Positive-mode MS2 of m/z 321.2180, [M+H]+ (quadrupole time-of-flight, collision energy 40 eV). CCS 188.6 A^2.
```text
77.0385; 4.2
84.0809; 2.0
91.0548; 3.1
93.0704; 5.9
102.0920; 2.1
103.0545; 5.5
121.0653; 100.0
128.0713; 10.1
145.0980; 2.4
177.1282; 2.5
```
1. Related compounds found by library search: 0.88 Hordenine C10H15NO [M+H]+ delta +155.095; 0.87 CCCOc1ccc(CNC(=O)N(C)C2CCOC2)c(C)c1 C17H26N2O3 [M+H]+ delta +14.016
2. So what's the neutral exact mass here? 320.2100
3. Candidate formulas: C15H29FN2O4 (-1.3 ppm), C18H28N2O3 (+2.3 ppm), C17H33ClO3 (-3.4 ppm); 15 CHNOPSFCl formulas within 10 ppm
4. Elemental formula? C18H28N2O3
5. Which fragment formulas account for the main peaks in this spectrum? 128.0713 C6H10NO2+, 121.0653 C8H9O+, 103.0545 C8H7+, 93.0704 C7H9+, 77.0385 C6H5+
6. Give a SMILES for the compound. CC(C)COc1ccc(C(C)NC(=O)N2CCC(CO)C2)cc1
